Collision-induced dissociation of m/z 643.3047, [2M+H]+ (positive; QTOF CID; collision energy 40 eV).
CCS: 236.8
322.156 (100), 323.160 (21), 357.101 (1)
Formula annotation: C19H19N3O2
Main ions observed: 322.156 C19H20N3O2+
